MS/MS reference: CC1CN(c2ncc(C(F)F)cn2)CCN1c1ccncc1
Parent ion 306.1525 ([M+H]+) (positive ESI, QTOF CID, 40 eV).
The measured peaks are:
93.0583 54
121.0771 111 C7H9N2+
129.0269 38 C5H3F2N2+
135.0927 93 C8H11N2+
158.0533 58 C6H6F2N3+
162.1036 56 C9H12N3+
166.0789 37 C8H9FN3+
170.0535 36 C7H6F2N3+
172.0688 37 C7H8F2N3+
212.1002 999 C10H12F2N3+
286.1474 178 C15H17FN5+
306.1532 83 C15H18F2N5+
CCS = 173.5
